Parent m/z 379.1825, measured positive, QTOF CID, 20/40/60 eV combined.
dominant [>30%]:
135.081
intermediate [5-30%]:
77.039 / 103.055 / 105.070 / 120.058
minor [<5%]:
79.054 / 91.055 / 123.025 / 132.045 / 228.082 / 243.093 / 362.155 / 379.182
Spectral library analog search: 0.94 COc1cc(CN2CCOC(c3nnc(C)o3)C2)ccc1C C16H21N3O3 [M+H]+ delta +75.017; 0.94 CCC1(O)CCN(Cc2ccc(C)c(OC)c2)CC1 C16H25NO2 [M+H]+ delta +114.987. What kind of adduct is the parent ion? [M+H]+. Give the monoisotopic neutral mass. 378.1744. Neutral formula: C23H23FN2O2. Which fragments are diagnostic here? 77.039 = phenyl. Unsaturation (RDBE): 13. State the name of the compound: 4-fluoro-N-[3-({[(3-methoxy-4-methylphenyl)methyl]amino}methyl)phenyl]benzamide. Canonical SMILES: COc1cc(CNCc2cccc(NC(=O)c3ccc(F)cc3)c2)ccc1C.
